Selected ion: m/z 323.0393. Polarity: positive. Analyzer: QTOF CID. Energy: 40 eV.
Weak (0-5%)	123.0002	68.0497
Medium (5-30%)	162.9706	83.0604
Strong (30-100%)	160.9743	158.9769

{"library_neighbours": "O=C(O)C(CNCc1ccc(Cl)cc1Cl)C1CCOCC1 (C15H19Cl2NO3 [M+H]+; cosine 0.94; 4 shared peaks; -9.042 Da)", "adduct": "[M+H]+", "candidate_formulas": "C12H16Cl2N2O2S (+3.3 ppm), C18H11ClN2S (-3.5 ppm), C8H11F5N4S2 (-7.8 ppm), C12H7FN4O6 (-9.1 ppm), C15H8F2O6 (+9.7 ppm); 101 CHNOPSFCl formulas within 10 ppm", "formula": "C12H16Cl2N2O2S", "smiles": "CS(=O)(=O)NC1CCN(Cc2cc(Cl)ccc2Cl)C1"}
